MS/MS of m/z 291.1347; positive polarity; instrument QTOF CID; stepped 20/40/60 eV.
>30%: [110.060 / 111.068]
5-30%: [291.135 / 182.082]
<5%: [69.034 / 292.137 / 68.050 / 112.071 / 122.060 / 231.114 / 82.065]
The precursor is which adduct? [M+H]+
Possible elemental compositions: C15H18N2O4 (+2.6 ppm), C8H15FN8O3 (+8.0 ppm), C12H22N2O4S (-9.0 ppm); 29 CHNOPSFCl formulas within 10 ppm
Assigned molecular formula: C15H18N2O4
Lost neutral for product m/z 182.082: C6H7NO
Structure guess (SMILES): COCC(=O)Nc1ccc(OCc2nc(C)c(C)o2)cc1
